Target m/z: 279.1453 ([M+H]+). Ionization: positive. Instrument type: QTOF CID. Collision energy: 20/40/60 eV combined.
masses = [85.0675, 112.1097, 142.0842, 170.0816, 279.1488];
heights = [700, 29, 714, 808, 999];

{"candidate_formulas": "C13H18N4O3 (+0.5 ppm), C11H23N2O4P (-5.5 ppm), C12H23ClN2O3 (-6.1 ppm), C13H21ClF2N2 (+6.8 ppm); 13 CHNOPSFCl formulas within 10 ppm", "formula": "C13H18N4O3", "groups": "amide, lactam, alcohol, pyrimidine", "name": "2-(3-hydroxy-2-oxoazepan-1-yl)-N-(2-methylpyrimidin-5-yl)acetamide", "smiles": "Cc1ncc(NC(=O)CN2CCCCC(O)C2=O)cn1"}
